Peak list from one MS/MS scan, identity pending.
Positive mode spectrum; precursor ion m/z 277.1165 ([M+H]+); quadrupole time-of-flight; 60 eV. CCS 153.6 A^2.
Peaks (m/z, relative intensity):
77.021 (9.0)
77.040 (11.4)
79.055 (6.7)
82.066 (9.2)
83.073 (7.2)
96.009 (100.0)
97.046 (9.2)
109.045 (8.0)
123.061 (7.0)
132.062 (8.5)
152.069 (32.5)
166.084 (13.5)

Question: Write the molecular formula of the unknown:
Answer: C12H15F3N2O2
Question: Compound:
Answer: 3,3-dimethyl-1-(1,2-oxazole-3-carbonyl)-4-(trifluoromethyl)piperidine
Question: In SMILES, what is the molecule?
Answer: CC1(C)CN(C(=O)c2ccon2)CCC1C(F)(F)F
